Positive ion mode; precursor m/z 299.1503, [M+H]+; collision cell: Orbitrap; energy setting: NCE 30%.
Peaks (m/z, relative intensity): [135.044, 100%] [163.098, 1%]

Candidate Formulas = C16H18N4O2 (+0.2 ppm), C9H18N10S (-2.1 ppm), C15H22O6 (+4.6 ppm); 14 CHNOPSFCl formulas within 5 ppm
Formula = C16H18N4O2
Fragments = 135.044 C8H7O2+
Diagnostic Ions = 135.044 = methylenedioxybenzyl or methoxybenzoyl
Class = Piperazines
Groups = tertiary amine, benzene ring, piperazine, pyrimidine
Smiles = c1c(CN2CCN(c3ncccn3)CC2)ccc2c1OCO2
Name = piribedil
